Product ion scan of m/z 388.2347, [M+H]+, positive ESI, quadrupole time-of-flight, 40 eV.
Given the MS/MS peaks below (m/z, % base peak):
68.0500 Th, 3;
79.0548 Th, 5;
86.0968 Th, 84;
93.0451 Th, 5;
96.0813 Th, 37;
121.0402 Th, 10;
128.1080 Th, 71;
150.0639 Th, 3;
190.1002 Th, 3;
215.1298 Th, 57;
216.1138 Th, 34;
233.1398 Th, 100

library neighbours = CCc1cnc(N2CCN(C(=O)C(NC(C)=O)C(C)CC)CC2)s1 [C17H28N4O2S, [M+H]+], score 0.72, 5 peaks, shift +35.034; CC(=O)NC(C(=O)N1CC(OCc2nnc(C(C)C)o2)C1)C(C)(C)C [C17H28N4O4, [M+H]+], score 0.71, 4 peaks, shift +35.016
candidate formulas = C20H29N5O3 (+1.0 ppm), C17H33ClF3N3O (+2.6 ppm), C17H36ClF2N3S (-3.2 ppm), C14H34ClN5O5 (+6.7 ppm); 43 CHNOPSFCl formulas within 10 ppm
formula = C20H29N5O3
fragments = 233.1398 C12H17N4O+, 216.1138 C12H14N3O+, 215.1298 C12H15N4+, 128.1080 C7H14NO+, 121.0402 C6H5N2O+, 96.0813 C6H10N+, 86.0968 C5H12N+, 79.0548 C6H7+
smiles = C(=O)(c1cnc(C)cn1)N1CC2CCC1CN2C(=O)C(NC(C)=O)C(C)(C)C
